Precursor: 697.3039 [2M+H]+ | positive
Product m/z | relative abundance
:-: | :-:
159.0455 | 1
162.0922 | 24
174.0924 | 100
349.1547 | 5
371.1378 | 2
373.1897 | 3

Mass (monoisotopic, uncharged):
348.1474
Which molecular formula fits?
C21H20N2O3
Fragment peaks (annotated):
349.1547 C21H21N2O3+; 174.0924 C11H12NO+; 162.0922 C10H12NO+
Structural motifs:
amide, lactam, benzene ring
Top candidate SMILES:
O=C(NCc1ccc(N2CCCC2=O)cc1)C1=Cc2ccccc2OC1
Which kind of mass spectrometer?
Bruker timsTOF Pro 2
Which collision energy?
40 eV
Collision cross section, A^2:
251.9
